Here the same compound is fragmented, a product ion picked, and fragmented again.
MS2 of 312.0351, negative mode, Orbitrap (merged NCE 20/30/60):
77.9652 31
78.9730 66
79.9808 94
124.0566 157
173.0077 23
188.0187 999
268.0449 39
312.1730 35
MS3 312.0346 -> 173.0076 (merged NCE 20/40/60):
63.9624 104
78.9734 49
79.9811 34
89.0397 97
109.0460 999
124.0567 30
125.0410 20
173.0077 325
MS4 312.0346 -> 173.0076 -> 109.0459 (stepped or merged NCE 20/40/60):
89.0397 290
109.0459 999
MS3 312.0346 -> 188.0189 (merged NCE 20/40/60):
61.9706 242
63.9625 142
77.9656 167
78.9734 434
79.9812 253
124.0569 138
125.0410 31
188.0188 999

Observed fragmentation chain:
C13H11FNO5S- -(C6H5NO3)-> C7H6FO2S- -(O2S)-> C7H6F-
C13H11FNO5S- -(C6H4O3)-> C7H7FNO2S-
- Ion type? [M-H]-
- State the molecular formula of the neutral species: C13H12FNO5S
- Resolved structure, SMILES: Cc1cc(F)ccc1S(=O)(=O)NCc1ccc(C(=O)O)o1
